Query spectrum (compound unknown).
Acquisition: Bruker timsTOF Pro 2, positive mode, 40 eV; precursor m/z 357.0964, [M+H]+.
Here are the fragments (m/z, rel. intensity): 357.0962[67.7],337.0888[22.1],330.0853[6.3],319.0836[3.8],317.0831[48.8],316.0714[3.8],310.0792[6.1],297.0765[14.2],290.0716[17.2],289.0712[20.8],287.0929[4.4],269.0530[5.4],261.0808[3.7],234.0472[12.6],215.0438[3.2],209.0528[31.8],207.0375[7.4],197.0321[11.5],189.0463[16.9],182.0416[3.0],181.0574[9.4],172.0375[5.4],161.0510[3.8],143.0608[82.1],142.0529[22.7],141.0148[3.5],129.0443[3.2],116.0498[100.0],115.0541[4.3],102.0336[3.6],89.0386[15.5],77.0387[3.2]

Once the [M+H]+ adduct is accounted for, M = 357.0964 - 1.0073 = 356.0891 Da.
Of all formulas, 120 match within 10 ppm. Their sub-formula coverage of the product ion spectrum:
C13H17FN6OS2 +0.5 ppm, 85%
C13H9FN10O2 -0.8 ppm, 78%
C15H12F4N4O2 -1.4 ppm, 81%
C18H11F3N4O +1.8 ppm, 83%
C8H9F5N10O +2.9 ppm, 80%
Although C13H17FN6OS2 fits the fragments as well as C18H11F3N4O does, the formula is C18H11F3N4O (+1.8 ppm, RDBE 14).
Observed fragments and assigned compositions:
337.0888 C18H11F2N4O+, loss of hydrogen fluoride (FH)
317.0831 C18H10FN4O+, loss of F2H2
297.0765 C18H9N4O+, loss of F3H3
197.0321 C9H4F3N2+, loss of C9H8N2O
181.0574 C9H7F2N2+, loss of C9H5FN2O
143.0608 C9H7N2+, loss of C9H5F3N2O
142.0529 C9H6N2+, loss of C9H6F3N2O
Final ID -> FC(F)(F)c1nc(Oc2ccc(-n3cccn3)cc2)c2ccccc2n1 | C18H11F3N4O
